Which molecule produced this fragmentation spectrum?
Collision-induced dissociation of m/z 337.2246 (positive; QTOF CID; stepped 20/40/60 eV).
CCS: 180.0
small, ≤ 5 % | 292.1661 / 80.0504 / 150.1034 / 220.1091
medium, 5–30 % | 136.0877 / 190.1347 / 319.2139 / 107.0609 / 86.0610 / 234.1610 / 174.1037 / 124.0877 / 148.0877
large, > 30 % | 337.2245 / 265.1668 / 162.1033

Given [M+H]+, one obtains M = 337.2246 - 1.0073 = 336.2173 Da.
Within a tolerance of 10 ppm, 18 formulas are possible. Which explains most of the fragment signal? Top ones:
C15H33N2O4P -1.4 ppm, 40%
C17H28N4O3 +3.5 ppm, 100%
C15H25FN8 -3.9 ppm, 66%
C11H29N8O2P +6.6 ppm, 41%
C10H25FN10O2 +8.1 ppm, 52%
Peak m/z 319.2139 is consistent with C17H27N4O2+, a subformula of C17H28N4O3 but not of C15H25FN8.
Assigned: C17H28N4O3; ppm error +3.5; rings + double bonds 6.
MS2 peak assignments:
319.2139 C17H27N4O2+, loss of water (H2O)
265.1668 C13H21N4O2+, loss of C4H8O
234.1610 C13H20N3O+, loss of C4H9NO2
190.1347 C11H16N3+, loss of C6H13NO3
174.1037 C10H12N3+, loss of C7H17NO3
162.1033 C9H12N3+, loss of C8H17NO3
136.0877 C7H10N3+, loss of C10H19NO3
107.0609 C6H7N2+, loss of C11H22N2O3
86.0610 C4H8NO+, loss of C13H21N3O2
The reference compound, Cc1cnc(N2CC(COCC(=O)N(C)C)OC(C)(C)C2)nc1C, has the formula C17H28N4O3.
